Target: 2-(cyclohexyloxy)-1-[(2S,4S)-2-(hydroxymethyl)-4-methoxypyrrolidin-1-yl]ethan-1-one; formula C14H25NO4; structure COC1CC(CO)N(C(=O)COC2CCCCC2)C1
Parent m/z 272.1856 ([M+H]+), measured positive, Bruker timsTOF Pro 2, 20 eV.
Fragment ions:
|| mz || rel_int ||
|| 83.0859 || 4 ||
|| 100.0762 || 3 ||
|| 114.0919 || 21 ||
|| 132.1021 || 2 ||
|| 172.0973 || 38 ||
|| 190.1082 || 100 ||
|| 272.1867 || 8 ||
CCS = 166.8
